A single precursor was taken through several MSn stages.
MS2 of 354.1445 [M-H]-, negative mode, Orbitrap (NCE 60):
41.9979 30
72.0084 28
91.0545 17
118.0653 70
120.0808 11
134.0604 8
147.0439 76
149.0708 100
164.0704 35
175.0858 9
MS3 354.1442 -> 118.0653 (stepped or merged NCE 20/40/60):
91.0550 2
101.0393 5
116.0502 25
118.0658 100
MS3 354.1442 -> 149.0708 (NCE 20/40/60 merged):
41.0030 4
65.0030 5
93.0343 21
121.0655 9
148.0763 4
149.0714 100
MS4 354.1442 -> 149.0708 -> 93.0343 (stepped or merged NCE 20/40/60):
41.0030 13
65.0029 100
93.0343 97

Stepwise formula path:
C19H20N3O4- -(C11H12N2O4)-> C8H8N-
Best-fit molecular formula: C19H21N3O4. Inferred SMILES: O=C(Cn1nc2c(cc1=O)CCCC2)NC(Cc1ccccc1)C(=O)O.
